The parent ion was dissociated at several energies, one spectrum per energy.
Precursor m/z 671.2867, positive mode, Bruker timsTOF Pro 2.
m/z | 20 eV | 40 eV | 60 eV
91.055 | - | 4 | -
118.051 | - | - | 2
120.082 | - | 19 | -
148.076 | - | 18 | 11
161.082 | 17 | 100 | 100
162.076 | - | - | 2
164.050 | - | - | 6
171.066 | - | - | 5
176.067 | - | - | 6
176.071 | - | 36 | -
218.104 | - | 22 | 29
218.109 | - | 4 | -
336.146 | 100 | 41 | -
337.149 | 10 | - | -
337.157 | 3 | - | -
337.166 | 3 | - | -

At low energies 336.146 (C18H18N5O2+) dominates the spectrum; 161.082 (C8H9N4+) does so at high energies.
1. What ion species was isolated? [2M+H]+
2. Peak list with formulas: 336.146 C18H18N5O2+, 218.104 C10H12N5O+, 176.071 C10H10NO2+, 161.082 C8H9N4+, 148.076 C9H10NO+, 120.082 C8H10N+
3. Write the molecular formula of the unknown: C18H17N5O2
4. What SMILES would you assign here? O=C(Cc1ccccc1)NCC(=O)Nc1ccc(-c2nnc[nH]2)cc1
